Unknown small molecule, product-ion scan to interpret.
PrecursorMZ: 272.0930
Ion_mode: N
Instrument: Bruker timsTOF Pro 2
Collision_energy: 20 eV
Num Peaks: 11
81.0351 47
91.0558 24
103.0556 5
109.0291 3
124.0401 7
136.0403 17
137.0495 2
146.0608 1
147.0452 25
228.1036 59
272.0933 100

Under [M-H]-, neutral M equals 272.0930 + 1.0073 = 273.1003 Da.
Entry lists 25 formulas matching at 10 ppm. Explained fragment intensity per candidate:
C15H15NO4 +0.6 ppm, 100%
C8H15N7O2S -1.9 ppm, 100%
C12H16FNO5 -3.6 ppm, 100%
C10H16ClN5O2 +3.7 ppm, 100%
C9H16N5O3P +4.4 ppm, 100%
Rather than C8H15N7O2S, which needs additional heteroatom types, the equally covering C15H15NO4 is selected (+0.6 ppm, RDBE 9).
Explaining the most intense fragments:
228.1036 C14H14NO2-, loss of carbon dioxide (CO2)
147.0452 C9H7O2-, loss of C6H7NO2
136.0403 C7H6NO2-, loss of C8H8O2
124.0401 C6H6NO2-, loss of C9H8O2
103.0556 C8H7-, loss of C7H7NO4
91.0558 C7H7-, loss of C8H7NO4
81.0351 C5H5O-, loss of C10H9NO3
Pieces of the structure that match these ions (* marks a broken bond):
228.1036 *C(Cc1ccccc1)NC(=O)c1ccc(C)o1
147.0452 *C(Cc1ccccc1)C(=O)O
136.0403 *C(*)NC(=O)c1ccc(C)o1
124.0401 *NC(=O)c1ccc(C)o1
These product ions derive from OC(=O)C(Cc1ccccc1)NC(=O)c1ccc(C)o1, molecular formula C15H15NO4.
